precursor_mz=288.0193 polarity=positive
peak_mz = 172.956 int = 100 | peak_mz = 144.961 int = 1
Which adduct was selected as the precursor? [M+H]+. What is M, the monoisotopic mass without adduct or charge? 287.0116. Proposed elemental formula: C12H11Cl2NO3. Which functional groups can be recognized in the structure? carboxylic acid, amide, benzene ring, aryl chloride. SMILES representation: O=C(O)CN(C(=O)c1cccc(Cl)c1Cl)C1CC1. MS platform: Bruker timsTOF Pro 2. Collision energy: 20 eV. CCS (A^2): 156.2.
